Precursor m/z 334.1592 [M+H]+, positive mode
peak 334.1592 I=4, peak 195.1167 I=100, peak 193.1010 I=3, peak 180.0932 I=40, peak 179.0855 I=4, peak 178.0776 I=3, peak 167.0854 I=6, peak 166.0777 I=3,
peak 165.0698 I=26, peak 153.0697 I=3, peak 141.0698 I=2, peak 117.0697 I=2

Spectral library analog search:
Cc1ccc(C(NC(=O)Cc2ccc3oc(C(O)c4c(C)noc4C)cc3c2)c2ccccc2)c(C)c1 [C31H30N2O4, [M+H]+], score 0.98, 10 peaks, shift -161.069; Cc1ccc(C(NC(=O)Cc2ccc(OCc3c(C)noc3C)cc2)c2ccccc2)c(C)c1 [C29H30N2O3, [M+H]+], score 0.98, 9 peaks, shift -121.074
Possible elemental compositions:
C25H19N (+0.5 ppm), C22H20FNO (-2.9 ppm), C14H27ClF3NS (+4.3 ppm); 22 CHNOPSFCl formulas within 5 ppm
Which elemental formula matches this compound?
C22H20FNO
Annotate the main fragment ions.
195.1167 C15H15+, 180.0932 C14H12+, 179.0855 C14H11+
Equivalents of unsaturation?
13
Assigned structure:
Cc1ccc(C)c(C(NC(=O)c2ccc(F)cc2)c2ccccc2)c1
Instrument:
Orbitrap ID-X
Energy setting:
stepped or merged NCE 15/20/60
